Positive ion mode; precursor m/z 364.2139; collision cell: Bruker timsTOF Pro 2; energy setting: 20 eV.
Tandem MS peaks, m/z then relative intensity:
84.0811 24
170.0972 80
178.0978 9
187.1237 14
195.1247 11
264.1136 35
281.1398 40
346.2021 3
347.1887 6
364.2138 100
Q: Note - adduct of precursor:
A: [M+H]+
Q: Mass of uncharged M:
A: 363.2059
Q: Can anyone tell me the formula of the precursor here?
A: C21H26N5O+
Q: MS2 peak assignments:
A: 281.1398 C16H17N4O+, 264.1136 C16H14N3O+, 187.1237 C12H15N2+, 170.0972 C12H12N+, 84.0811 C5H10N+
Q: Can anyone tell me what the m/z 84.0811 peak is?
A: C5H10N+
Q: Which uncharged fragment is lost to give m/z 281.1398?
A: C5H9N
Q: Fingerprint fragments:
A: 84.0811 = tetrahydropyridinium (piperidine type)
Q: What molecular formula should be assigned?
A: C21H25N5O
Q: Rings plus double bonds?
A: 12
Q: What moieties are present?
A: amide; primary amine; secondary amine; benzene ring; piperidine; pyrazole
Q: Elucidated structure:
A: NCC(NC(=O)c1ccn(C2CCCNC2)n1)c1ccc2ccccc2c1
